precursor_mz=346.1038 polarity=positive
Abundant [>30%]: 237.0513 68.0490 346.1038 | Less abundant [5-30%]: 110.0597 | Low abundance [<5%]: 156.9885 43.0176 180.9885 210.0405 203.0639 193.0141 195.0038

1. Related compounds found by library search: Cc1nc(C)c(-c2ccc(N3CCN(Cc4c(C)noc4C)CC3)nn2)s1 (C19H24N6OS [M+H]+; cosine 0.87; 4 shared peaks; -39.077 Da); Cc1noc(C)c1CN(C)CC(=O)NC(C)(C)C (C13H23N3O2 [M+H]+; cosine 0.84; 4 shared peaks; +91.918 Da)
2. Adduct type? [M+H]+
3. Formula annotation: C17H19N3OS2
4. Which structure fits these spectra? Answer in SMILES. Cc1noc(C)c1CSc1ncnc2sc3c(c12)CCCCC3
5. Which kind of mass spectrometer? Orbitrap ID-X
6. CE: stepped or merged NCE 20/30/60
